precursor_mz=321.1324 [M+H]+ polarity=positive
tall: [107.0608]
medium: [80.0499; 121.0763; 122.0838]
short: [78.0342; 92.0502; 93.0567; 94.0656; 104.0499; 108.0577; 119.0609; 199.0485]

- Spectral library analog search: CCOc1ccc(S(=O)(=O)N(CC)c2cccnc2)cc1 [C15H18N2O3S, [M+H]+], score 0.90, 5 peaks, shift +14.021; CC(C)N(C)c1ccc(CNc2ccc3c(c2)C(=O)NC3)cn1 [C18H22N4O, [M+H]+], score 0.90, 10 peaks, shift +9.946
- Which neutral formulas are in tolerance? C12H21ClN4O4 (0.0 ppm), C16H15F3N4 (+0.8 ppm), C13H19F3N4S (-9.8 ppm), C12H20N2O8 (+9.9 ppm); 55 CHNOPSFCl formulas within 10 ppm
- So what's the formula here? C16H15F3N4
- Precursor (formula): C16H16F3N4+
- SMILES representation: c1cc(C(F)(F)F)cc2nc(CN(C)Cc3ccncc3)[nH]c12
- Give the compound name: methyl[(pyridin-4-yl)methyl]{[5-(trifluoromethyl)-1H-1,3-benzodiazol-2-yl]methyl}amine
- Instrument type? Bruker timsTOF Pro 2
- Which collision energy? 60 eV
- CCS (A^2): 165.9
